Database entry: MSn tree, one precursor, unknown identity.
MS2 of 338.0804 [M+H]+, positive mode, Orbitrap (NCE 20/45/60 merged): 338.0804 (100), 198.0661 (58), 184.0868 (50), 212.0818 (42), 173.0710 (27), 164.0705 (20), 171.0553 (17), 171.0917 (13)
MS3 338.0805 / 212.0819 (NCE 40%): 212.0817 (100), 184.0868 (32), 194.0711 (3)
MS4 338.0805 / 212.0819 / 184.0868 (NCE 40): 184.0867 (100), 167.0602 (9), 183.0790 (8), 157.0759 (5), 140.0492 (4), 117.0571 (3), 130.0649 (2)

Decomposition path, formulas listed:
C14H16N3O5S+, minus C2H6O4S gives C12H10N3O+, minus CO gives C11H10N3+
formula	C14H15N3O5S
smiles	CC(C(=O)Nc1cccc(-n2ccc(C(=O)O)n2)c1)S(C)(=O)=O
